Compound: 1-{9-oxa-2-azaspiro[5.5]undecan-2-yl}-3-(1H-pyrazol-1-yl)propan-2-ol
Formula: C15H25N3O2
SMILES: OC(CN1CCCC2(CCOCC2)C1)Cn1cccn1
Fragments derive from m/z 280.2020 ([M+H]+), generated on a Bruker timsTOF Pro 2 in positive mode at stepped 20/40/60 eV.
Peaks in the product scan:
Big peaks (above 30% of base peak): 280.2025 [C15H26N3O2+]	125.0713 [C6H9N2O+]. Mid-size peaks (5-30%): 168.1387 [C10H18NO+]	81.0446 [C4H5N2+]	212.1649 [C12H22NO2+]	107.0605 [C6H7N2+]	69.0447 [C3H5N2+]. Small peaks (below 5%): 262.1911 [C15H24N3O+]	194.1544 [C12H20NO+]	123.0805 [C8H11O+]	95.0605 [C5H7N2+].
CCS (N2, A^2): 163.0
